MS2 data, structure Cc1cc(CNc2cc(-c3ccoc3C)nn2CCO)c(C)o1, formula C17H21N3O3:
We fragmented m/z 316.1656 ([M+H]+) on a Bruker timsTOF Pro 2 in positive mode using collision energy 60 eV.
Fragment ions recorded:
82.0651 28
92.0498 19
109.0652 100
119.0608 39
120.0538 20
136.0877 25
146.0717 14
164.0820 15
CCS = 181.4
